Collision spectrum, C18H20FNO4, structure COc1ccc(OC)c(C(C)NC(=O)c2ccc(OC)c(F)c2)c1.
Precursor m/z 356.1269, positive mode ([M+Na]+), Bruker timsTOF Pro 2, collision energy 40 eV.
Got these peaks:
(93.036,40)|(121.029,999)|(133.066,59)|(150.104,47)|(161.097,61)|(175.076,314)|(237.103,64)
